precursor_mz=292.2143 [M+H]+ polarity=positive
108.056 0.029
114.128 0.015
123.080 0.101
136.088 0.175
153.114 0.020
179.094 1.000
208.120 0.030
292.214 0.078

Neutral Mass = 291.2059
Formula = C15H25N5O
Fragments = 179.094 C8H11N4O+, 136.088 C7H10N3+, 123.080 C8H11O+
Smiles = CC1(C)CN(C(=O)NCCc2nnc3n2CCC3)C1(C)C
Name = 2,2,3,3-tetramethyl-N-(2-{5H,6H,7H-pyrrolo[2,1-c][1,2,4]triazol-3-yl}ethyl)azetidine-1-carboxamide
Instrument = Bruker timsTOF Pro 2
Collision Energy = 20/40/60 eV combined
Ccs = 174.1
